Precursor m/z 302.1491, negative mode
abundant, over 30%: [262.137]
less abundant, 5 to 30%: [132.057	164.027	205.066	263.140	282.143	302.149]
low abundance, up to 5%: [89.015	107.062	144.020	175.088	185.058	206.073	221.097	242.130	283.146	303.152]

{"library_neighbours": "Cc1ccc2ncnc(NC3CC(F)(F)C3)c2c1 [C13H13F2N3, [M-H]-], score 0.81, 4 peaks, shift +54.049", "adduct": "[M-H]-", "formula": "C14H20F3N3O", "fragments": "282.143 C14H18F2N3O-; 262.137 C14H17FN3O-; 221.097 C11H12FN3O-; 205.066 C10H8FN3O-; 132.057 C7H6N3-", "groups": "amide; pyrazole; trifluoromethyl", "smiles": "CC(C)(C)CC(NC(=O)c1cc(C2CC2)[nH]n1)C(F)(F)F", "name": "5-cyclopropyl-N-(1,1,1-trifluoro-4,4-dimethylpentan-2-yl)-1H-pyrazole-3-carboxamide", "instrument": "Bruker timsTOF Pro 2", "collision_energy": "stepped 20/40/60 eV", "ccs": "173.4"}
